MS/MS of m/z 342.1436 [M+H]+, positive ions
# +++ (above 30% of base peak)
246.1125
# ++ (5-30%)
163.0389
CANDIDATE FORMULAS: C18H22ClF2NO (+1.5 ppm), C18H19N3O4 (-3.6 ppm), C18H25ClFNS (-5.0 ppm); 30 CHNOPSFCl formulas within 5 ppm
FORMULA: C18H19N3O4
SMILES: COC(=O)c1ccc(C(=O)N2CCCC(Oc3ncccn3)C2)cc1
INSTRUMENT: Orbitrap ID-X
COLLISION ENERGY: 20% (normalized)
